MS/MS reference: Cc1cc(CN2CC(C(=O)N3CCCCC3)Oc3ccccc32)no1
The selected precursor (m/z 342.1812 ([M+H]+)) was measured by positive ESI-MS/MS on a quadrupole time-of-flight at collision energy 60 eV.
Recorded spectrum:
84.0806	26	C5H10N+
86.0965	38	C5H12N+
98.0966	20	C6H12N+
104.0496	24	C7H6N+
105.0573	22	C7H7N+
120.0448	100	C7H6NO+
133.0527	45	C8H7NO+
138.0917	34	C8H12NO+
146.0606	27	C9H8NO+
148.0759	40	C9H10NO+
162.0557	44	C9H8NO2+
174.0554	25	C10H8NO2+
Collision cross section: 178.0
